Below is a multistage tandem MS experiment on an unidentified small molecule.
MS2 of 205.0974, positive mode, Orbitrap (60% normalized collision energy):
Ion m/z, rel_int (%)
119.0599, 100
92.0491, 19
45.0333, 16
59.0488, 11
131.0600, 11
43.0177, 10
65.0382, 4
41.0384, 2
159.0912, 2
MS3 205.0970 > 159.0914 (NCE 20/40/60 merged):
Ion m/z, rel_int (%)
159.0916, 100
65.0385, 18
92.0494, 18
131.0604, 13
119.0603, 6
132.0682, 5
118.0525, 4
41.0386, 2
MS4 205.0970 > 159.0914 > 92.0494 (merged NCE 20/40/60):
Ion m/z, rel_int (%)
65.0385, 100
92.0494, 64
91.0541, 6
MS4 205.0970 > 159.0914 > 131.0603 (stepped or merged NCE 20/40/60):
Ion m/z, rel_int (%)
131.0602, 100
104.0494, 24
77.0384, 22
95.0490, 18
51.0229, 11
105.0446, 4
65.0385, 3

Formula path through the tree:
C11H13N2O2+ -(CH2O2)-> C10H11N2+ -(C2H4)-> C8H7N2+
{"adduct": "[M+H]+", "formula": "C11H12N2O2", "smiles": "CC(Cn1cnc2ccccc21)C(=O)O"}
